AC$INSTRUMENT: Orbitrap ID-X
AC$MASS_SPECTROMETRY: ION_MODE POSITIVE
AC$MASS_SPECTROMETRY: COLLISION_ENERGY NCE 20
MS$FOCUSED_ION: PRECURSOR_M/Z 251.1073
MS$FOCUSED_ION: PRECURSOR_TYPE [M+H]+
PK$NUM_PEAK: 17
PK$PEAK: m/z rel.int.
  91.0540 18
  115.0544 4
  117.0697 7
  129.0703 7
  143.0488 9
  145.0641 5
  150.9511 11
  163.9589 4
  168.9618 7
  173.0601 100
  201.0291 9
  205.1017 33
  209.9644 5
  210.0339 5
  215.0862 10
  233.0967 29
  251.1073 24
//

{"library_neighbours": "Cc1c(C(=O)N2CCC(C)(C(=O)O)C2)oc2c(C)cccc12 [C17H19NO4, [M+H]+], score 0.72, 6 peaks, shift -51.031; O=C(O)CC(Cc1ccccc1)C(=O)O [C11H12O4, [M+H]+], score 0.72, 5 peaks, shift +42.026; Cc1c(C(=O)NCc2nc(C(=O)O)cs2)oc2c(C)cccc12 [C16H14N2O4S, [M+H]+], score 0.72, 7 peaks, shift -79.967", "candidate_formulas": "C12H17F3S (-1.1 ppm), C11H20Cl2N2 (-1.3 ppm), C17H14O2 (+2.6 ppm); 10 CHNOPSFCl formulas within 5 ppm", "formula": "C17H14O2", "fragments": "233.0967 C17H13O+, 205.1017 C16H13+, 173.0601 C11H9O2+", "neutral_losses": "H2O (water) to 233.0967; CH2O2 (formic acid (or H2O + CO)) to 205.1017; C6H6 (benzene) to 173.0601", "np_class": "Shikimates and Phenylpropanoids; Diazotetronic acids and derivatives; Pulvinones", "smiles": "O=C1OCC(c2ccccc2)=C1Cc1ccccc1", "name": "Ralfuranone L", "reported_from": "Ralstonia solanacearum"}
